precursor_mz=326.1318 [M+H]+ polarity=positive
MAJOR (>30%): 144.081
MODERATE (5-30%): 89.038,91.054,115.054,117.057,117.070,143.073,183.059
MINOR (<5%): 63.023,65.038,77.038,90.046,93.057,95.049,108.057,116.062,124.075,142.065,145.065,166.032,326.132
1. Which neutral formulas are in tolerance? C8H17F2N9OS (+0.1 ppm), C18H19N3OS (-1.1 ppm), C11H16FN9S (+3.6 ppm), C12H21ClF5NO (+4.1 ppm), C10H18ClF2N7O (+4.9 ppm); 23 CHNOPSFCl formulas within 5 ppm
2. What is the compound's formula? C18H19N3OS
3. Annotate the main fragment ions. 144.081 C10H10N+, 143.073 C10H9N+, 117.057 C8H7N+, 115.054 C9H7+, 91.054 C7H7+
4. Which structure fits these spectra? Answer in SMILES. COc1ccc(NC(=S)NCCc2c[nH]c3ccccc23)cc1
5. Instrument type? Orbitrap ID-X, MSn scans merged into one pseudo-MS2
6. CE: stepped or merged NCE 20/30/40/60
